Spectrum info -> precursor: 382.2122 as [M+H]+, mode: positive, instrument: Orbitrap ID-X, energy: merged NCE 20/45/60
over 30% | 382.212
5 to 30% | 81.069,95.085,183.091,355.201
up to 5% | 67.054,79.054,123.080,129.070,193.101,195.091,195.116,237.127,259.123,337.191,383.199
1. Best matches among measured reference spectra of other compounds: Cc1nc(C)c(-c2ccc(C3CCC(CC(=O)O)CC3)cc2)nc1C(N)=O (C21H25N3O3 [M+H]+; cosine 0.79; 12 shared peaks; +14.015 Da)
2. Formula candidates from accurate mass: C20H29F2N3S (-0.3 ppm), C22H27N3O3 (-0.8 ppm), C15H32FN5OS2 (+4.4 ppm), C16H32ClN3O5 (+4.9 ppm); 24 CHNOPSFCl formulas within 5 ppm
3. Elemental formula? C22H27N3O3
4. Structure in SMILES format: COC(=O)CC1CCC(c2ccc(-c3nc(C(N)=O)c(C)nc3C)cc2)CC1
